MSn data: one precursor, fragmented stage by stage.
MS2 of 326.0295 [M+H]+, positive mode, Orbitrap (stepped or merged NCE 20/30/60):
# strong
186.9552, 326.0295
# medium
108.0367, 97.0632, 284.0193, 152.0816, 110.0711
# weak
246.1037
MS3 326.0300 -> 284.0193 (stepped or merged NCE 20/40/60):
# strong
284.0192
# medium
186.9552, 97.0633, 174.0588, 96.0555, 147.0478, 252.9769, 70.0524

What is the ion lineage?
C13H14BrFN3O+ -(C2H2O)-> C11H12BrFN3+
1. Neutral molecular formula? C13H13BrFN3O
2. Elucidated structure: CC(=O)N(Cc1cc(F)ccc1Br)c1cnn(C)c1
